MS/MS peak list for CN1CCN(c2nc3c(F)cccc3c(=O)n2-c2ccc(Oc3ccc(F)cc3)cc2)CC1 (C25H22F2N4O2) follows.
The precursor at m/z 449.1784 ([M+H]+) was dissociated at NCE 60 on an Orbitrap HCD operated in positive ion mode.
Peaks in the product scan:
#mass/charge;Rel. Int. [%];Ion
84.081;100;C5H10N+
392.122;84;C22H16F2N3O2+
238.054;80;
281.097;49;
164.051;44;
163.066;31;
280.089;29;
189.046;26;C10H6FN2O+
206.073;23;C10H9FN3O+
111.024;22;C6H4FO+
58.065;20;C3H8N+
266.073;19;
163.030;17;C8H4FN2O+
42.034;15;C2H4N+
